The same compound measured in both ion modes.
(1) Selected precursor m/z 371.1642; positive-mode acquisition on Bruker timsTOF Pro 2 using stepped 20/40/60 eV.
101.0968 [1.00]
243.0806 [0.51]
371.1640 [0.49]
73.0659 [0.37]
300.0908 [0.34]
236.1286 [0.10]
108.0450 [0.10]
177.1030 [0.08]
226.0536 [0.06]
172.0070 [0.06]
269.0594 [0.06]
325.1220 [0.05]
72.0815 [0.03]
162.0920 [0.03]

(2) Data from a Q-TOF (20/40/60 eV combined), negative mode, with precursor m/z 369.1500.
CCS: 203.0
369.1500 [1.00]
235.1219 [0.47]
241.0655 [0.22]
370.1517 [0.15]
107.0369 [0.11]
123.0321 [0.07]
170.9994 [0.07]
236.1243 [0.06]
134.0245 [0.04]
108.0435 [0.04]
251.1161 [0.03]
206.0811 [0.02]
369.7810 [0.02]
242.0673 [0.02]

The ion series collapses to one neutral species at 370.1569 from 371.1642 as [M+H]+; 370.1573 from 369.1500 as [M-H]-.
formula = C17H26N2O5S
fragments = from the [M-H]- precursor, 241.0655 C10H13N2O3S-; 170.9994 C6H5NO3S-; 134.0245 C7H4NO2-
smiles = CCOC(C(=O)Nc1cc(S(=O)(=O)N2CCCC2)ccc1O)C(C)C
